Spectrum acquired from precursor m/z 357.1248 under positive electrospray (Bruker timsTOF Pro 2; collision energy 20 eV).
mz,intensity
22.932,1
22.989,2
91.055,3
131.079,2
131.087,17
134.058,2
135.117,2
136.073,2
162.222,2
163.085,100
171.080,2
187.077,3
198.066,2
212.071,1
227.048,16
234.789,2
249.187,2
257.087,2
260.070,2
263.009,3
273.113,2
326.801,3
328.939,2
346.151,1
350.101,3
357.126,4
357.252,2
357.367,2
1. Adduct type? [M+Na]+
2. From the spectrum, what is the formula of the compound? C17H22N2O3S
3. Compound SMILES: CCCCc1nc(CS(=O)(=O)C2CCCc3ccccc32)no1
